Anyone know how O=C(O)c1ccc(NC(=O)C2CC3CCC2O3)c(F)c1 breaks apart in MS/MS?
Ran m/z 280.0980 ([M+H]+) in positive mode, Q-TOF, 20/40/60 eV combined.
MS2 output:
strong	138.036,79.055,77.039,97.065,81.034
medium	154.030,125.060,126.036,81.071,106.029,182.025,110.040,107.050,99.026,280.099,95.050,262.088,83.031
weak	234.093,156.047
CCS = 164.5
